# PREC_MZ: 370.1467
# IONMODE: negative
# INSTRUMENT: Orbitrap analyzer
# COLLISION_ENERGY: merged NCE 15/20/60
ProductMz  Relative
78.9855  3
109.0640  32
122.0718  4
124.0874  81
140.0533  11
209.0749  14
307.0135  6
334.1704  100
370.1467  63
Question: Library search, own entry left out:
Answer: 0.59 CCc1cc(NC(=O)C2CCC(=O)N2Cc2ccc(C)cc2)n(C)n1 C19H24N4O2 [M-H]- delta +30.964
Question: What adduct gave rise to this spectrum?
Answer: [M+Cl]-
Question: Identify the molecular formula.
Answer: C16H25N5OS
Question: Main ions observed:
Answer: 334.1704 C16H24N5OS-; 209.0749 C10H13N2OS-; 140.0533 C7H10NS-; 124.0874 C6H10N3-; 122.0718 C6H8N3-; 109.0640 C5H7N3-
Question: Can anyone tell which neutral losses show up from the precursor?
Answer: ClH (hydrogen chloride) to 334.1704
Question: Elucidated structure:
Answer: CCc1cc(NC(=O)NC(C)c2nc(C(C)(C)C)cs2)n(C)n1
